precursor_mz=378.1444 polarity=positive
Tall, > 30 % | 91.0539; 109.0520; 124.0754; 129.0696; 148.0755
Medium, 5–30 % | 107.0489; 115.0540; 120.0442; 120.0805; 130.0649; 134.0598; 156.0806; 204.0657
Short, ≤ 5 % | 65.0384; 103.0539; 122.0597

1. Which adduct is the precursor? [M+H]+
2. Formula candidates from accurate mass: C21H19N3O4 (-1.1 ppm), C11H25F2N5O3S2 (+1.2 ppm), C17H26F2NO2PS (-5.0 ppm); 52 CHNOPSFCl formulas within 5 ppm
3. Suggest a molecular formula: C21H19N3O4
4. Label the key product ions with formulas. 148.0755 C9H10NO+; 124.0754 C7H10NO+; 91.0539 C7H7+
5. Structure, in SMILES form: O1CC(NC(=O)c2cc(Cc3ccccc3)on2)C(=O)N(C)c2ccccc21
6. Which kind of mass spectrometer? Orbitrap ID-X
7. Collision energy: 60% (normalized)
